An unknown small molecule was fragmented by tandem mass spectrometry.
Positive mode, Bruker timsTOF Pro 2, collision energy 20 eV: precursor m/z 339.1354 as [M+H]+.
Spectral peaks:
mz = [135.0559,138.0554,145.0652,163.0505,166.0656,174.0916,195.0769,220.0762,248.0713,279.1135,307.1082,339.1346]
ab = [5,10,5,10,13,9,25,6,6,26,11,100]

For [M+H]+ the neutral molecule weighs 339.1354 - 1.0073 = 338.1281.
Accurate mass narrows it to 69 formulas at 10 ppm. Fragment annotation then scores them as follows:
C12H18N8O2S +2.3 ppm, 67%
C10H20FN6O4P +4.0 ppm, 88%
C19H18N2O4 +4.3 ppm, 100%
C9H16F2N8O4 +5.5 ppm, 92%
The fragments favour C19H18N2O4 (+4.3 ppm; RDBE 12).
Interpreting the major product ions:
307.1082 C18H15N2O3+, loss of methanol (CH4O)
279.1135 C17H15N2O2+, loss of C2H4O2
248.0713 C16H10NO2+, loss of C3H9NO2
195.0769 C9H11N2O3+, loss of C10H8O
174.0916 C11H12NO+, loss of C8H7NO3
163.0505 C8H7N2O2+, loss of C11H12O2
138.0554 C7H8NO2+, loss of C12H11NO2
Substructure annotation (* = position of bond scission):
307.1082 *C(=O)c1cc(C(=O)N(C)C(C)c2cc3ccccc3o2)ccn1
279.1135 *c1cc(C(=O)N(C)C(C)c2cc3ccccc3o2)ccn1
195.0769 *N(C)C(=O)c1ccnc(C(=O)OC)c1
174.0916 *N(C)C(C)c1cc2ccccc2o1
Identified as methyl 4-{[1-(1-benzofuran-2-yl)ethyl](methyl)carbamoyl}pyridine-2-carboxylate (C19H18N2O4); SMILES: COC(=O)c1cc(C(=O)N(C)C(C)c2cc3ccccc3o2)ccn1
